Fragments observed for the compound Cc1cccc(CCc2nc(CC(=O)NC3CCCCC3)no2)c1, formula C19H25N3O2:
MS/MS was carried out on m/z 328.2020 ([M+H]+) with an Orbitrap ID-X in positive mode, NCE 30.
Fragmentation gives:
s over 30%: 119.085, 147.080, 203.118, 229.097, 246.124
m 5 to 30%: 55.054, 83.085, 100.050, 105.070, 159.080, 201.102, 228.113
